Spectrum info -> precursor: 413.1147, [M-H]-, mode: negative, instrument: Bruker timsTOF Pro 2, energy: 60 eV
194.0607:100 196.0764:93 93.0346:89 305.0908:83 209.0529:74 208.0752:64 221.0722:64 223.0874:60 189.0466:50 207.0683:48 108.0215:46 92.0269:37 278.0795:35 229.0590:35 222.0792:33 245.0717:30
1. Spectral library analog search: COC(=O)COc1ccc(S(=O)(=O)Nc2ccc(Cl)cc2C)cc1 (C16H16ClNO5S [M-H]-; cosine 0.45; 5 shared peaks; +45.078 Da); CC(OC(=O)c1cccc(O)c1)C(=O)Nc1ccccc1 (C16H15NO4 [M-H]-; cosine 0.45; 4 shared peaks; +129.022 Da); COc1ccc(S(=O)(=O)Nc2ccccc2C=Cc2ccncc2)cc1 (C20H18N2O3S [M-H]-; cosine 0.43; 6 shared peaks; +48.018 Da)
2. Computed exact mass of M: 414.1225
3. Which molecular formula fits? C19H21F3N2O3S
4. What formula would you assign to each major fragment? 93.0346 C6H5O-, 92.0269 C6H4O-
5. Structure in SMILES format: CC(C)Oc1ccc(S(=O)(=O)Nc2cccc3c2CN(CC(F)(F)F)C3)cc1
6. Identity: 4-(propan-2-yloxy)-N-[2-(2,2,2-trifluoroethyl)-2,3-dihydro-1H-isoindol-4-yl]benzene-1-sulfonamide
